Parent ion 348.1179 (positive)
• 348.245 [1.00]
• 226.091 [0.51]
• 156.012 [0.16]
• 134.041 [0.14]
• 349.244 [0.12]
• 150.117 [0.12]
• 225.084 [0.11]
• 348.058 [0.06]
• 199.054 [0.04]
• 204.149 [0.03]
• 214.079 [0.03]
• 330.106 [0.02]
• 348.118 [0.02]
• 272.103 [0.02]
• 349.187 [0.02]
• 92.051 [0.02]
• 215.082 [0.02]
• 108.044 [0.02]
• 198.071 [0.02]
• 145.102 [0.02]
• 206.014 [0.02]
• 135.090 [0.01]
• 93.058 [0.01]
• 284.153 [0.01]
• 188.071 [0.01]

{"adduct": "[M+H]+", "neutral_mass": "347.1104", "formula": "C17H18FN3O2S", "groups": "aniline nitrogen, nitrile, sulfonamide, benzene ring, aryl fluoride", "smiles": "c1cc(S(=O)(=O)NC(C)C)ccc1NCc1cc(C#N)ccc1F", "instrument": "Bruker timsTOF Pro 2", "collision_energy": "20 eV", "ccs": "187.2"}
